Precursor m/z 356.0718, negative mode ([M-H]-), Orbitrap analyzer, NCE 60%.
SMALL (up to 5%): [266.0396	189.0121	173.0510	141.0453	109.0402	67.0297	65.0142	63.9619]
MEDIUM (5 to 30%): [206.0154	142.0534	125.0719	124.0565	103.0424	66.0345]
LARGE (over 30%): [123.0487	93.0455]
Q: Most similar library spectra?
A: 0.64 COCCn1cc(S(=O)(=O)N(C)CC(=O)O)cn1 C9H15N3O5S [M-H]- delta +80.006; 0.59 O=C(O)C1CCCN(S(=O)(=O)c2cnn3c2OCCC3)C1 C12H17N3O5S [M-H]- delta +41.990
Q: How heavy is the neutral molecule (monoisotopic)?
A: 357.0795
Q: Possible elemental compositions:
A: C10H21ClN5O3PS (-0.1 ppm), C14H16FN3O5S (-1.1 ppm), C11H14F3N3O7 (+1.9 ppm), C20H12ClN5 (+2.7 ppm), C13H15N3O9 (-4.9 ppm); 56 CHNOPSFCl formulas within 5 ppm
Q: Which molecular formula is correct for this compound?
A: C14H16FN3O5S
Q: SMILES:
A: COCCn1cc(S(=O)(=O)Nc2c(F)ccc(C)c2C(=O)O)cn1
